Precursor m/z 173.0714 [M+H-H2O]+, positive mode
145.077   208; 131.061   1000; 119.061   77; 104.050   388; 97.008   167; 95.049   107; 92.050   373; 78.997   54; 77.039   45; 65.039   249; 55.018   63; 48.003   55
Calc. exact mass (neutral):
190.0742
Which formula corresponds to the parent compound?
C10H10N2O2
Which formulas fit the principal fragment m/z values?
145.077 C9H9N2+, 131.061 C8H7N2+, 119.061 C7H7N2+, 77.039 C6H5+, 55.018 C3H3O+
Structure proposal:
O=C(O)CCc1nc2ccccc2[nH]1
Chemical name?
Procodazole
Which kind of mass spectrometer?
Orbitrap ID-X
Energy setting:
NCE 60%
